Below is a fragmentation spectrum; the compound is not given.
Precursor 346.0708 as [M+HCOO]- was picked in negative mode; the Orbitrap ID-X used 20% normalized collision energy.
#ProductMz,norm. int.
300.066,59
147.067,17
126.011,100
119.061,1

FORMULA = C14H12ClN5O
SMILES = Cn1nnc2cc(NC(=O)Nc3ccc(Cl)cc3)ccc21
